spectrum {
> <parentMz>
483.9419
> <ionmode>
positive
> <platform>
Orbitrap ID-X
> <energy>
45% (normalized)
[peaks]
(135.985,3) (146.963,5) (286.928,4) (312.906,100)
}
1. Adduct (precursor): [M+H]+
2. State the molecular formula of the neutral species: C18H11Cl2N3O3S3
3. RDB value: 14
4. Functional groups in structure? amide; sulfone; nitrile; benzene ring; pyridine; thiophene; aryl chloride
5. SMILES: CS(=O)(=O)c1ccc(NC(=O)c2cc(C#N)c(Sc3c(Cl)cncc3Cl)s2)cc1
